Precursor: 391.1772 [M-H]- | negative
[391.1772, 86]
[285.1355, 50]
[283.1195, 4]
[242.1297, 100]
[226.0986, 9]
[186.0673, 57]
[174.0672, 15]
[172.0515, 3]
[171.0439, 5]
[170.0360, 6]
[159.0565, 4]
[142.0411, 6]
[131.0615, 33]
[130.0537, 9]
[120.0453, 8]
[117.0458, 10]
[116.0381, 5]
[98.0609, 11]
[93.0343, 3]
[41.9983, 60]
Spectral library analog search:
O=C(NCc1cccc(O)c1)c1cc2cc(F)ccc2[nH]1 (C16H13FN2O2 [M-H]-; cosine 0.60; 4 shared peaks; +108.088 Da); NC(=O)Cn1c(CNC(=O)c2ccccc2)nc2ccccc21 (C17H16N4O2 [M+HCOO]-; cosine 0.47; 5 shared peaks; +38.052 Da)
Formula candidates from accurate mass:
C16H31F3O5S (+0.1 ppm), C22H24N4O3 (-0.9 ppm), C19H33FO3S2 (-2.6 ppm), C17H33ClF3O2P (-3.6 ppm), C19H25FN4O4 (-3.8 ppm); 44 CHNOPSFCl formulas within 5 ppm
Candidate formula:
C22H24N4O3
Structure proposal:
COc1ccccc1CNC(=O)C1CCCN(C(=O)c2ccc3[nH]ncc3c2)C1
Instrument:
Orbitrap ID-X, MSn scans merged into one pseudo-MS2
Energy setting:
NCE 20/40/45/60 merged
